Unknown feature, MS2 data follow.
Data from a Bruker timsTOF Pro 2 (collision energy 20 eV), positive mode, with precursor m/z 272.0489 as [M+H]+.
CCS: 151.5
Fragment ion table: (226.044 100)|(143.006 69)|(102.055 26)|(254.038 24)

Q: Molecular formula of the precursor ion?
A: C12H12ClFNO3+
Q: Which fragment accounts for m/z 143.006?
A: C7H5ClF+
Q: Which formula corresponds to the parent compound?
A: C12H11ClFNO3
Q: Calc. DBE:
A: 7
Q: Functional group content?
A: carboxylic acid, amide, benzene ring, aryl fluoride, aryl chloride
Q: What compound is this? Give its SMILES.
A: O=C(Cc1c(F)cccc1Cl)NC1(C(=O)O)CC1
